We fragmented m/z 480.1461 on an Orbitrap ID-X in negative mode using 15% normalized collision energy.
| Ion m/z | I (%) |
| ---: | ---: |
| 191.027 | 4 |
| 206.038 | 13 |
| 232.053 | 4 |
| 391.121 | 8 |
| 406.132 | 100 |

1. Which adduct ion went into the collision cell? [M+HCOO]-
2. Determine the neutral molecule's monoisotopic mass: 435.1477
3. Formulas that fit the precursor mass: C21H21N7O2S (+0.4 ppm), C18H19F6N5O (-3.4 ppm), C20H26ClN5O2S (-3.9 ppm); 93 CHNOPSFCl formulas within 5 ppm
4. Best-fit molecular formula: C21H21N7O2S
5. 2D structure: c12ccccc1cc(C(=O)NCCNC(=O)c1c(-n3cnnn3)sc3c1CCC3)n2C
